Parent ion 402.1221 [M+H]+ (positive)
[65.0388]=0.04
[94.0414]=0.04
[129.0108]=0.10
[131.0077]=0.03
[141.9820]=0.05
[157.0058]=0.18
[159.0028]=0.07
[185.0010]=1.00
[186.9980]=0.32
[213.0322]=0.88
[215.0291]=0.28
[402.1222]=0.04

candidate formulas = C12H20N9O3PS (+0.2 ppm), C20H20ClN3O4 (+1.5 ppm), C13H22F2N3O7P (-3.8 ppm), C19H15N9S (-5.7 ppm), C17H19F3N3O3P (+8.0 ppm); 164 CHNOPSFCl formulas within 10 ppm
formula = C20H20ClN3O4
name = 3-chloro-4-ethoxy-5-methoxy-N-[1-(5-phenyl-1,2,4-oxadiazol-3-yl)ethyl]benzamide
smiles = CCOc1c(Cl)cc(C(=O)NC(C)c2noc(-c3ccccc3)n2)cc1OC
instrument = Bruker timsTOF Pro 2
collision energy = 20/40/60 eV combined
ccs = 199.6
